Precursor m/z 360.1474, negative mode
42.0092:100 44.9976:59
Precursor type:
[M+HCOO]-
Which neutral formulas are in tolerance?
C16H26FNS2 (+0.4 ppm), C16H18FN5O (-1.1 ppm), C15H22FNO5 (+3.2 ppm); 18 CHNOPSFCl formulas within 5 ppm
Provide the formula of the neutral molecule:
C16H18FN5O
Tentative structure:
CCCCn1nnnc1NCc1ccc(-c2ccc(F)cc2)o1
Instrument:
Orbitrap ID-X
CE:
NCE 60
